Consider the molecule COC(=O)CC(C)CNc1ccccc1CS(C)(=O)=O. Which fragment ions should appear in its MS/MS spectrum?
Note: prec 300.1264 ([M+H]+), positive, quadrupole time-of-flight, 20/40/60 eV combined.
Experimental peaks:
91.0549 7 C7H7+
106.0661 4 C7H8N+
107.0732 3 C7H9N+
115.0761 4 C6H11O2+
117.0581 3 C8H7N+
118.0660 13 C8H8N+
130.0663 9 C9H8N+
131.0738 9 C9H9N+
132.0811 5 C9H10N+
144.0819 13 C10H10N+
145.0895 11 C10H11N+
146.0610 10
160.1132 22 C11H14N+
188.1081 51 C12H14NO+
220.1340 100 C13H18NO2+
300.1270 6 C14H22NO4S+
